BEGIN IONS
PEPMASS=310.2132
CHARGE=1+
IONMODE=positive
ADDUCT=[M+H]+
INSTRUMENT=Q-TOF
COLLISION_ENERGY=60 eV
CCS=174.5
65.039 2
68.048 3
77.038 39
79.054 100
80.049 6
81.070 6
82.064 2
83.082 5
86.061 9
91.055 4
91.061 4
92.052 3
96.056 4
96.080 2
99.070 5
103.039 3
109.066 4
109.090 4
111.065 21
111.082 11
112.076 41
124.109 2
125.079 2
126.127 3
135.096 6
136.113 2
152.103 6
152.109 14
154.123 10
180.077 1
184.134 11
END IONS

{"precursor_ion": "C16H28N3O3+", "fragments": "184.134 C10H18NO2+, 154.123 C9H16NO+, 152.109 C9H14NO+, 112.076 C6H10NO+, 111.082 C7H11O+, 86.061 C4H8NO+, 79.054 C6H7+, 77.038 C6H5+", "formula": "C16H27N3O3", "rdbe": "5", "groups": "methoxy, tertiary amine, morpholine", "smiles": "COC1CCC2OCCN(Cc3nc(CC(C)C)no3)C2C1"}
